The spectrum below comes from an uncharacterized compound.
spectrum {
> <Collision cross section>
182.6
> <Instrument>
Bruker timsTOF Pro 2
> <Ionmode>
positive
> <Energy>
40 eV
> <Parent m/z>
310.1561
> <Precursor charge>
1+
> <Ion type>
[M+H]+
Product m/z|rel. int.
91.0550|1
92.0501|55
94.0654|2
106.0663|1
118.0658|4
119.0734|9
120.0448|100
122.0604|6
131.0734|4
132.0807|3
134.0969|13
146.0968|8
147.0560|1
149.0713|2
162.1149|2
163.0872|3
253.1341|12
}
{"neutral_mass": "309.1477", "precursor_ion": "C18H20N3O2+", "fragments": "134.0969 C9H12N+, 120.0448 C7H6NO+, 92.0501 C6H6N+", "formula": "C18H19N3O2", "rdbe": "11", "groups": "amide, lactam, benzene ring, pyridine, piperazine", "smiles": "Cc1ccc(N2CCN(C(=O)c3ccc(C)nc3)CC2=O)cc1", "name": "1-(4-methylphenyl)-4-(6-methylpyridine-3-carbonyl)piperazin-2-one"}
